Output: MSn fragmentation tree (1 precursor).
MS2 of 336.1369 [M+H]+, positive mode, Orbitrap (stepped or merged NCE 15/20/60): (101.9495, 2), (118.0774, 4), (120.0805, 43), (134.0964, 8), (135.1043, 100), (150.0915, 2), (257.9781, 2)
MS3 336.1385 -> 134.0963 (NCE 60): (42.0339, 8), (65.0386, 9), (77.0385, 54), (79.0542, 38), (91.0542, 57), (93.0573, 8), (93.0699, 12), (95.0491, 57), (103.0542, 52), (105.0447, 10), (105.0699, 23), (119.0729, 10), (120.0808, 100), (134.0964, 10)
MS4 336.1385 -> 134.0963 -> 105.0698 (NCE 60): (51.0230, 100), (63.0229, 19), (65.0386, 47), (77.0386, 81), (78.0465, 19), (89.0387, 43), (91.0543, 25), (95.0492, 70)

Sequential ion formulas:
C16H22N3O3S+ -(C7H10N2O3S)-> C9H12N+ -(CH3N)-> C8H9+
formula	C16H21N3O3S
smiles	CNC(=O)c1cc(S(=O)(=O)N(C)c2cccc(C)c2C)cn1C
